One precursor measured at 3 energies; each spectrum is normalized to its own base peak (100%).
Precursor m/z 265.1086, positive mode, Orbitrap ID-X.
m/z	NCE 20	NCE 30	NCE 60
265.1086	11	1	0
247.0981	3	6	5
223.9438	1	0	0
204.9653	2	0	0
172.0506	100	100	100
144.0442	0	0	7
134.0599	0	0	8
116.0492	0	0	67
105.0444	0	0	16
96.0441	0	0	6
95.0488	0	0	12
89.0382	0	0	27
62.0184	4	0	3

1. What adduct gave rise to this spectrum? [M+H]+
2. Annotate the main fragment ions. 172.0506 C9H6N3O+
3. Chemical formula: C15H12N4O
4. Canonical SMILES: O=C(Nc1ccccc1)c1cn[nH]c1-c1ccccn1
